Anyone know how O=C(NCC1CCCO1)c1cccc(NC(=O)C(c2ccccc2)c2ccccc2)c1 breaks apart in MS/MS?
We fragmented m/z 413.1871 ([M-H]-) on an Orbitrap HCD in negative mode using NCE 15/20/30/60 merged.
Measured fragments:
41.9980 2 CNO-
92.0500 4 C6H6N-
165.0702 7 C13H9-
167.0859 100 C13H11-
245.0926 51 C13H13N2O3-
413.1865 4 C26H25N2O3-
